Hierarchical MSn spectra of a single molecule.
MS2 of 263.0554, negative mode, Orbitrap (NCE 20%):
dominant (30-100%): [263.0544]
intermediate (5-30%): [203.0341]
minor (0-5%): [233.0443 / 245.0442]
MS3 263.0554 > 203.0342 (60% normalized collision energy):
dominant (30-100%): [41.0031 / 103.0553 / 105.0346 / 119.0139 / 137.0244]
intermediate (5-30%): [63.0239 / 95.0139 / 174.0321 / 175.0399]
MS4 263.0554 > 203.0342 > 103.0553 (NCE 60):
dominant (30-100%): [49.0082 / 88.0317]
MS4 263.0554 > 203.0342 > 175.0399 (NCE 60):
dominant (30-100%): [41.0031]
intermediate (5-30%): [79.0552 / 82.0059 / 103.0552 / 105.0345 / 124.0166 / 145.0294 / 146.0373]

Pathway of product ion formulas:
C13H11O6- -(C2H4O2)-> C11H7O4- -(CO)-> C10H7O3-
ADDUCT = [M-H]-
FORMULA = C13H12O6
CLASS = Benzopyrans / 1-benzopyrans
NAME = Penialidin F
SMILES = Oc1cc2c(=O)c3c(oc2cc1O)CC(C)(O)OC3
REPORTED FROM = Penicillium simplicissimum, Penicillium janthinellum, Penicillium ianthinellum
